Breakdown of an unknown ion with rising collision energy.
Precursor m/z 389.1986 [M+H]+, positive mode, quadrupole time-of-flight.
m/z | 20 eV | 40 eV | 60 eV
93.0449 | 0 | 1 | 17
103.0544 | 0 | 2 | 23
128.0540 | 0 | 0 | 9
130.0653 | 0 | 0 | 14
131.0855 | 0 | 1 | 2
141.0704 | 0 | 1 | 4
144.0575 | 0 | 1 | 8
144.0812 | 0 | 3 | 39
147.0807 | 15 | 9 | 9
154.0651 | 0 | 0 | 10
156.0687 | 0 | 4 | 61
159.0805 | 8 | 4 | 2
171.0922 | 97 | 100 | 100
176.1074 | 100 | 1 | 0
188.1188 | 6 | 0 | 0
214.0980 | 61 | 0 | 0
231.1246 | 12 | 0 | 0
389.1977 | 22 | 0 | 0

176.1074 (C11H14NO+) rules the low-energy spectrum, and 171.0922 (C11H11N2+) rules the high-energy one.
fragments	231.1246 C12H15N4O+, 214.0980 C12H12N3O+, 176.1074 C11H14NO+, 171.0922 C11H11N2+, 156.0687 C10H8N2+, 147.0807 C10H11O+, 144.0812 C10H10N+, 130.0653 C9H8N+
formula	C23H24N4O2
smiles	CC(NC(=O)N1CC=C(c2ccc(O)cc2)CC1)c1ccccc1-n1cccn1
name	4-(4-hydroxyphenyl)-N-{1-[2-(1H-pyrazol-1-yl)phenyl]ethyl}-1,2,3,6-tetrahydropyridine-1-carboxamide
